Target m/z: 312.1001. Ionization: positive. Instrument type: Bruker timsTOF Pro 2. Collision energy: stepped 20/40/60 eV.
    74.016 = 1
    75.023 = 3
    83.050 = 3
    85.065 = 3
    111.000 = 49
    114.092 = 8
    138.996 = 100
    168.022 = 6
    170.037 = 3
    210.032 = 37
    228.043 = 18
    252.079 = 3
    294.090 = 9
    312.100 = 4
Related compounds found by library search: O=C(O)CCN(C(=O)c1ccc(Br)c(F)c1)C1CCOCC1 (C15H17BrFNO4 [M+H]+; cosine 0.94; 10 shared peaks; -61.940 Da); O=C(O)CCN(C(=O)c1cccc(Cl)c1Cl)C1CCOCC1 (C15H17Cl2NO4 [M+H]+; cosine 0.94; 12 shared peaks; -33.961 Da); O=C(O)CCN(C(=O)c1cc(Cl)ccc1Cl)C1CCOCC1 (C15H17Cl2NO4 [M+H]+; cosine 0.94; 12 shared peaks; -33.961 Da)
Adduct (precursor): [M+H]+
Neutral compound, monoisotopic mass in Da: 311.0924
Formula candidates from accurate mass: C15H18ClNO4 (+1.2 ppm), C19H12F3N (+2.1 ppm), C7H16F3N3O7 (-3.9 ppm), C10H18FN3O5S (-7.4 ppm), C8H12F3N7O3 (-8.2 ppm); 51 CHNOPSFCl formulas within 10 ppm
Top-ranked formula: C15H18ClNO4
Which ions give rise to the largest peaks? 210.032 C10H9ClNO2+; 138.996 C7H4ClO+; 111.000 C6H4Cl+
Annotated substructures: carboxylic acid; amide; benzene ring; aryl chloride
Resolved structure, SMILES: O1CCC(N(CCC(=O)O)C(=O)c2cccc(Cl)c2)CC1
